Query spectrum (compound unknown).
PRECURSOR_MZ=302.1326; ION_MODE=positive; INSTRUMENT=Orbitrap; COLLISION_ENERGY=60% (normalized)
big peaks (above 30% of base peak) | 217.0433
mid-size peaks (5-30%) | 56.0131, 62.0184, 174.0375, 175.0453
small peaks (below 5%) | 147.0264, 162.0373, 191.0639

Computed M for [M+H]+: 302.1326 - 1.0073 = 301.1253
Candidate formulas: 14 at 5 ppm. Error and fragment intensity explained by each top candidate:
C11H22F2NO4P -0.4 ppm, 73%
C8H21ClFN7S +0.5 ppm, 78%
C10H18F3N3O4 +1.3 ppm, 96%
C16H19N3OS +1.5 ppm, 100%
C16H19N3OS was retained as the molecular formula: +1.5 ppm, RDBE 9, best fragment agreement.
Consistent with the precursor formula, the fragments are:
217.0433 C11H9N2OS+, loss of C5H11N
191.0639 C10H11N2S+, loss of C6H9NO
175.0453 C10H9NS+, loss of C6H11N2O
174.0375 C10H8NS+, loss of C6H12N2O
162.0373 C9H8NS+, loss of C7H12N2O
56.0131 C2H2NO+, loss of C14H18N2S
Q: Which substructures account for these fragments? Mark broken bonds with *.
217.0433 *C(=O)NCc1cncc(-c2cccs2)c1
191.0639 *NCc1cncc(-c2cccs2)c1
175.0453 *Cc1cncc(-c2cccs2)c1
174.0375 *Cc1cncc(-c2cccs2)c1
Identified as O=C(NCc1cncc(-c2cccs2)c1)NC1CCCC1 (molecular formula C16H19N3OS).
